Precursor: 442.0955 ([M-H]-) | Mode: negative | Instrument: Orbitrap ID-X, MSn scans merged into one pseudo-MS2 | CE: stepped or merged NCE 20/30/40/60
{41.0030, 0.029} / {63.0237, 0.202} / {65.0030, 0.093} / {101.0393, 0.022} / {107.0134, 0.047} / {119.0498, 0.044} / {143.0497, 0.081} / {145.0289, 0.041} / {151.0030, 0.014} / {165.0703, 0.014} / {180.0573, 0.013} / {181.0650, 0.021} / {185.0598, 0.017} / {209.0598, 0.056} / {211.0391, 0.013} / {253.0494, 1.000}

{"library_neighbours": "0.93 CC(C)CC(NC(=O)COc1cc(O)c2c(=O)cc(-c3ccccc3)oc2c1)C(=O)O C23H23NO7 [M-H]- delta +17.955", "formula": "C22H21NO7S", "class": "Phenylpropanoids and polyketides > Flavonoids", "smiles": "CSCCC(NC(=O)COc1cc(O)c2c(=O)cc(-c3ccccc3)oc2c1)C(=O)O"}
